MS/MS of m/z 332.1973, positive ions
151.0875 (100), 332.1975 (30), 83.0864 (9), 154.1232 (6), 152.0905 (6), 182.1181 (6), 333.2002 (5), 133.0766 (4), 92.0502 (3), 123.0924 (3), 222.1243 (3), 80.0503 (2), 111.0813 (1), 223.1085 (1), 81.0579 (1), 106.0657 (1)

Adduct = [M+H]+
Neutral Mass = 331.1896
Formula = C18H25N3O3
Smiles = Cc1ccc2c(n1)OCCN2C(=O)C(C)NC(=O)C1CCCCC1
Name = N-[(2S)-1-{6-methyl-1H,2H,3H-pyrido[2,3-b][1,4]oxazin-1-yl}-1-oxopropan-2-yl]cyclohexanecarboxamide
Instrument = Bruker timsTOF Pro 2
Collision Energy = 20/40/60 eV combined
Ccs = 184.4
